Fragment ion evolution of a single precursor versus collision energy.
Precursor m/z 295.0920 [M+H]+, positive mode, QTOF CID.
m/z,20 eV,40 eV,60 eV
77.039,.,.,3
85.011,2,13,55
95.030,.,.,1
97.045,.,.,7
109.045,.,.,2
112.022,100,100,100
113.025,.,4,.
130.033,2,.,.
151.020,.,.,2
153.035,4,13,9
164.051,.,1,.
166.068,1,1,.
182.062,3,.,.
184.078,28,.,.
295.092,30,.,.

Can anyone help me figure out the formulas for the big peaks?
184.078 C9H11FNO2+, 153.035 C8H6FO2+
Q: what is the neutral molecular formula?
C14H15FN2O2S
Resolved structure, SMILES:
Cc1ncsc1CN(C)Cc1ccc(F)cc1C(=O)O
